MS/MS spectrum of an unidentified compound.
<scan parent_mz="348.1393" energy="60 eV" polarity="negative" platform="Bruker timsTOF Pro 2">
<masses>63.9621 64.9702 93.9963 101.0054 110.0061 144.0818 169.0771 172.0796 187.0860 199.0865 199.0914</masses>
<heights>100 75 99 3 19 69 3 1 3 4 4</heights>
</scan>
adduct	[M-H]-
neutral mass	349.1460
formula	C17H23N3O3S
rdbe	8
groups	amide, sulfonamide, benzene ring, indole, piperidine
smiles	CNS(=O)(=O)C1CCN(C(=O)c2cc3c(C)cc(C)cc3[nH]2)CC1
